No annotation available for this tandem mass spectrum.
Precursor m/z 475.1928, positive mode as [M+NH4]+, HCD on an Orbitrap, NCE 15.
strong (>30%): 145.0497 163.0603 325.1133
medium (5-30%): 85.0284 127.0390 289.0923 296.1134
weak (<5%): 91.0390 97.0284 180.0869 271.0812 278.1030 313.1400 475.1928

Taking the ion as [M+NH4]+, the neutral mass is 475.1928 - 18.0338 = 457.1590 Da.
There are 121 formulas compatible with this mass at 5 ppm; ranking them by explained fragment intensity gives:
C16H24ClN9O5 +0.2 ppm, 100%
C15H24N9O6P +0.6 ppm, 100%
C16H23F4N5O6 +1.2 ppm, 100%
C20H27NO11 +1.2 ppm, 100%
C19H31ClF2NO5P -1.5 ppm, 96%
Candidate C20H27NO11 preferred (+1.2 ppm, RDBE 8); candidates such as C16H24ClN9O5 achieve the same coverage only with more heteroatom kinds.
Proposed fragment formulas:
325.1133 C12H21O10+, loss of C8H10N2O
163.0603 C6H11O5+, loss of C14H20N2O6
145.0497 C6H9O4+, loss of C14H22N2O7
127.0390 C6H7O3+, loss of C14H24N2O8
85.0284 C4H5O2+, loss of C16H26N2O9
What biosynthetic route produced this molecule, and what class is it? Amino acids and Peptides; Amino acid glycosides; Cyanogenic glycosides
Commonly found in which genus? Prunus
The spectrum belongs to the C20H27NO11 compound N#CC(OC1OC(COC2OC(CO)C(O)C(O)C2O)C(O)C(O)C1O)c1ccccc1.
